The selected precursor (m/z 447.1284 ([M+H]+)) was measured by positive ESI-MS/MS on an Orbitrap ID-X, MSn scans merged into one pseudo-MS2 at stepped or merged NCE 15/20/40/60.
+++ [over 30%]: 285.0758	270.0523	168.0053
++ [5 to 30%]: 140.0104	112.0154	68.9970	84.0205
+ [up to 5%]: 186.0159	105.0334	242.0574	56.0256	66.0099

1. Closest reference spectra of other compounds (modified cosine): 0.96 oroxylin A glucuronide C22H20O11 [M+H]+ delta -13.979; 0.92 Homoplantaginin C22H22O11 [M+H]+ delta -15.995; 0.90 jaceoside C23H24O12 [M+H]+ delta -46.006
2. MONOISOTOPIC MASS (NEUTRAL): 446.1213
3. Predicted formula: C22H22O10
4. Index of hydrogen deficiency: 12
5. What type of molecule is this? Phenylpropanoids and polyketides / Flavonoids
6. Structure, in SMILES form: COc1c(OC2OC(CO)C(O)C(O)C2O)cc2oc(-c3ccccc3)cc(=O)c2c1O
7. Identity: Oroxylin 7-O-glucoside
